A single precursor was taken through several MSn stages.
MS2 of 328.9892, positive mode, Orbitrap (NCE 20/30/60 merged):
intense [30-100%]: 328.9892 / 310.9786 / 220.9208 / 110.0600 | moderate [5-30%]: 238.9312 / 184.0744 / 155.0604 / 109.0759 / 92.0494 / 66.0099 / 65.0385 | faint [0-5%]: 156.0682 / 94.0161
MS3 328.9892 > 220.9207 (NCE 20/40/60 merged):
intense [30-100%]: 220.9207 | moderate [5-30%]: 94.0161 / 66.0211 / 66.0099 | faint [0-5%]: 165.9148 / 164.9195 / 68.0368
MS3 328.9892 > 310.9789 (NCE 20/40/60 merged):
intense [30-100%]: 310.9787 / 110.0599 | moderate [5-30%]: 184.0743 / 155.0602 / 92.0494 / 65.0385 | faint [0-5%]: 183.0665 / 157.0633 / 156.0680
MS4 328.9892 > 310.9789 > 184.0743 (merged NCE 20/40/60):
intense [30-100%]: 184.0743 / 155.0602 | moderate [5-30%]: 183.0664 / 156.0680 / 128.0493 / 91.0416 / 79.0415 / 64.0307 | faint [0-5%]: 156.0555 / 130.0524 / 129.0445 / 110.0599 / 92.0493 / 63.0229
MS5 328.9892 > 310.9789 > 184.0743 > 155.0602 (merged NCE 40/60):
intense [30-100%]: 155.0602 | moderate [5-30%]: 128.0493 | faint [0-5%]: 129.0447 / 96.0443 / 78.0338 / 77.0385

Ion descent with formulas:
C10H10IN4O+ -(C6H8N2)-> C4H2IN2O+
C10H10IN4O+ -(H2O)-> C10H8IN4+ -(I)-> C10H8N4+ -(HN2)-> C10H7N2+
ADDUCT: [M+H]+
FORMULA: C10H9IN4O
SMILES: O=C(NCc1ccccn1)c1[nH]ncc1I
